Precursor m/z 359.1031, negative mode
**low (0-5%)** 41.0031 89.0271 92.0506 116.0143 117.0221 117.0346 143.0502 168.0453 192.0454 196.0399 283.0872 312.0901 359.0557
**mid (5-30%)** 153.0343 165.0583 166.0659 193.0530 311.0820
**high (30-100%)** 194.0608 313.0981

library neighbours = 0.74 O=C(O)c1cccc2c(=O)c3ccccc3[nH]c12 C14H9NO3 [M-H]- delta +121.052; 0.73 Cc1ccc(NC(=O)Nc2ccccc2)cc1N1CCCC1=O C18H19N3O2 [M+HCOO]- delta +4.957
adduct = [M+HCOO]-
formula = C20H14N2O2
fragments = 313.0981 C20H13N2O2-, 194.0608 C13H8NO-, 193.0530 C13H7NO-
neutral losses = CH2O2 (formic acid from the adduct) to 313.0981
smiles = c1(-c2ccccc2)onc2ccc(C(=O)Nc3ccccc3)cc12
name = N,3-diphenyl-2,1-benzoxazole-5-carboxamide
instrument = Orbitrap ID-X, MSn scans merged into one pseudo-MS2
collision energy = merged NCE 15/20/40/60
